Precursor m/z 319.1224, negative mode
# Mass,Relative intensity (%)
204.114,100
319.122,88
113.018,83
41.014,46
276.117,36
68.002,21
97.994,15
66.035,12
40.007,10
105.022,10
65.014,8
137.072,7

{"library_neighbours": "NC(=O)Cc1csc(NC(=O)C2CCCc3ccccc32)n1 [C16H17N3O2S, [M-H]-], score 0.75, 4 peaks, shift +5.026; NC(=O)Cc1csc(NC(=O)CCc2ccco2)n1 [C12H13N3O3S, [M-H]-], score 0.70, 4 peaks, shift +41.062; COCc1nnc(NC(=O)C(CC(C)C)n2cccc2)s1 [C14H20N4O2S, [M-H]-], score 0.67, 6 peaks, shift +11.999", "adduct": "[M-H]-", "candidate_formulas": "C10H20F4N4OS (+0.9 ppm), C14H24O6S (+1.0 ppm), C15H20N4O2S (-3.2 ppm), C11H22F2O8 (+4.4 ppm); 25 CHNOPSFCl formulas within 5 ppm", "formula": "C15H20N4O2S", "precursor_ion": "C15H19N4O2S-", "fragments": "276.117 C14H18N3OS-; 113.018 C4H5N2S-; 97.994 C3H2N2S-", "smiles": "CC(C)CC(C(=O)Nc1nc(CC(N)=O)cs1)n1cccc1", "instrument": "Orbitrap ID-X, MSn scans merged into one pseudo-MS2", "collision_energy": "stepped or merged NCE 20/40/45/60"}
